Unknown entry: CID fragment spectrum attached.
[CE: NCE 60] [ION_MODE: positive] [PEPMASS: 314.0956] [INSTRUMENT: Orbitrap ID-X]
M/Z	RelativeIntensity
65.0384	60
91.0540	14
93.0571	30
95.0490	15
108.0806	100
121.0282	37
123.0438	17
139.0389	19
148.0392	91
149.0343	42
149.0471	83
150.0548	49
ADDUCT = [M+H]+
NEUTRAL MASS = 313.0885
PRECURSOR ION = C16H16N3O2S+
DIAGNOSTIC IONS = 91.0540 = benzyl/tropylium
FORMULA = C16H15N3O2S
RDBE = 11
SMILES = Cc1cccc(NC(=S)NN=Cc2ccc3c(c2)OCO3)c1
NAME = 1,3-benzodioxole-5-carbaldehyde N-(3-methylphenyl)thiosemicarbazone
